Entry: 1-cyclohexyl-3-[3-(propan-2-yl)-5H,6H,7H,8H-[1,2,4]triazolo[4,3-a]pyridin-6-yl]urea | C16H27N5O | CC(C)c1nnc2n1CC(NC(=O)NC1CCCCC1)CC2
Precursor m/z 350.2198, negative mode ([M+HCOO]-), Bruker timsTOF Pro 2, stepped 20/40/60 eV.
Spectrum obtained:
123.0805 66
124.0884 45
138.1038 33
179.1301 446
304.2139 999
350.2197 160
Ion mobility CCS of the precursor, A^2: 195.6
